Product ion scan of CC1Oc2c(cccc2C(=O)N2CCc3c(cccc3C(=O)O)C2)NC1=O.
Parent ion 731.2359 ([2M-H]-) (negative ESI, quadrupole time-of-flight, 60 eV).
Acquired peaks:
[160.040,1000] [C9H6NO2-] [162.057,32] [C9H8NO2-] [249.103,196] [C16H13N2O-] [275.119,32] [C18H15N2O-] [288.090,36] [293.128,57] [C18H17N2O2-] [303.114,116] [C19H15N2O2-] [321.124,495] [C19H17N2O3-] [365.113,537] [C20H17N2O5-]
CCS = 256.4
